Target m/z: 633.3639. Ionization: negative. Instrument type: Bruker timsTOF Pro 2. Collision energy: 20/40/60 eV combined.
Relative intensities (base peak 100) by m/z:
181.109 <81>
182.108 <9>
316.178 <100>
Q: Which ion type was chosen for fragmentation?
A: [2M-H]-
Q: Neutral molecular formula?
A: C16H23N5O2
Q: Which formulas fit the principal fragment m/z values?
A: 316.178 C16H22N5O2-; 181.109 C8H13N4O-
Q: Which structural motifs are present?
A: amide
Q: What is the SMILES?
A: CCCc1[nH]ccc1C(=O)N(C)CC1OCCC1c1ncn[nH]1
